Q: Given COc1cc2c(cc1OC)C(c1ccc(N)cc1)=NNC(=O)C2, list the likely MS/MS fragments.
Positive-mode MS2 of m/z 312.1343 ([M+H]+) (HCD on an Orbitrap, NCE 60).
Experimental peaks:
| m/z | rel. int. |
|---|---|
| 93.0572 | 23 |
| 107.0603 | 23 |
| 108.0681 | 21 |
| 119.0604 | 28 |
| 132.0444 | 18 |
| 147.0555 | 61 |
| 148.0633 | 19 |
| 176.0712 | 55 |
| 191.0820 | 100 |
| 223.0877 | 19 |
| 224.0954 | 26 |
| 225.1032 | 24 |
| 252.0902 | 17 |
| 253.0981 | 69 |
| 268.1092 | 35 |
| 296.1043 | 17 |
